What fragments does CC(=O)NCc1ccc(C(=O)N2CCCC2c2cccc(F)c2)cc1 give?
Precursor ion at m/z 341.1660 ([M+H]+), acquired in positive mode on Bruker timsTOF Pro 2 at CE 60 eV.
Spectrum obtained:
mz_values = [77.039, 79.055, 89.039, 90.046, 91.055, 105.034, 106.066, 109.046, 116.051, 134.059, 164.087, 176.071];
intensity_values = [0.202, 0.286, 0.520, 0.284, 0.768, 0.161, 1.000, 0.965, 0.160, 0.456, 0.165, 0.177];
